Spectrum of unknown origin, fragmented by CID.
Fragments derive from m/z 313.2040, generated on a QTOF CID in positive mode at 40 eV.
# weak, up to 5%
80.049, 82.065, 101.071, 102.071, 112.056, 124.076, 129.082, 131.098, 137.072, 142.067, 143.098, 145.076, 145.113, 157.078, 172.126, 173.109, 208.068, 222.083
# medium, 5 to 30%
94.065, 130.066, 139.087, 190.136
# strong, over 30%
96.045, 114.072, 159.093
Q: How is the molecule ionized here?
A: [M+H]+
Q: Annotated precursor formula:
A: C15H26FN4O2+
Q: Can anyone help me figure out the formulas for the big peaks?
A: 159.093 C7H12FN2O+; 114.072 C6H9FN+; 96.045 C5H6NO+
Q: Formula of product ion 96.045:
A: C5H6NO+
Q: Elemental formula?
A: C15H25FN4O2
Q: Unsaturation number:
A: 5
Q: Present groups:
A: amide, tertiary amine, pyrrolidine
Q: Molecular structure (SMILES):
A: o1nc(CC)c(CN(C)CC2CC(F)CN2CC(N)=O)c1C
